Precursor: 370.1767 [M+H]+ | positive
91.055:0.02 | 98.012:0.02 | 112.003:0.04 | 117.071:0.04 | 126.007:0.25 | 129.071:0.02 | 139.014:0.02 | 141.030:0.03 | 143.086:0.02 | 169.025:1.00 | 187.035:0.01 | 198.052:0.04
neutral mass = 369.1689
formula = C20H23N3O4
smiles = O=C(c1[nH]c(=O)[nH]c(=O)c1OC)N1CC2(CCCCC2)C1c1ccccc1
instrument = Bruker timsTOF Pro 2
collision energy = 40 eV
ccs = 190.6
